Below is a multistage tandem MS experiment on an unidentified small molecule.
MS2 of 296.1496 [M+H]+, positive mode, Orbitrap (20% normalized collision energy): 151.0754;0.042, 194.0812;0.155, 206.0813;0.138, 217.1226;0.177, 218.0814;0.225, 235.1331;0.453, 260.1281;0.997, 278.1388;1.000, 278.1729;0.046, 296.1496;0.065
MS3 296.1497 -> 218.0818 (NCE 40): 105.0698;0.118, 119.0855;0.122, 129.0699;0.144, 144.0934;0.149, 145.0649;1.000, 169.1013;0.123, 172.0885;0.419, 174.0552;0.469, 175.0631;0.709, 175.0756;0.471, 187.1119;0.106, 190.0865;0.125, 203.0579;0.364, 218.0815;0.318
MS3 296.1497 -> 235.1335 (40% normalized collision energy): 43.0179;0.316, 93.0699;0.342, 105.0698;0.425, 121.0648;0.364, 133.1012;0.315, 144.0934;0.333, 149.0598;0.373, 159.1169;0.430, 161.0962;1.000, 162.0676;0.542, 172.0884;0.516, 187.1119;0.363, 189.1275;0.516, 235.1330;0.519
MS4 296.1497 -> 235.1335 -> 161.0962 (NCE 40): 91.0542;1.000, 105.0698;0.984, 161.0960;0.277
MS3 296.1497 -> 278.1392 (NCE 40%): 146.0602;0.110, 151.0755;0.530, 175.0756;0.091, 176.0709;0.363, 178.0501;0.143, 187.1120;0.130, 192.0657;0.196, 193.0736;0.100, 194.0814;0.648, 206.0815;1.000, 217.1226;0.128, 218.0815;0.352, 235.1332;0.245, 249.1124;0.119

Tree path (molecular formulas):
C15H22NO5+ -(C3H10O2)-> C12H12NO3+
C15H22NO5+ -(CH3NO2)-> C14H19O3+ -(C3H6O2)-> C11H13O+
C15H22NO5+ -(H2O)-> C15H20NO4+
- Elemental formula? C15H21NO5
- Structure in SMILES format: COc1c(C)c(OCC(O)C(C)(C)O)cc2c1CNC2=O
- Any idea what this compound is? Arcopiniol C
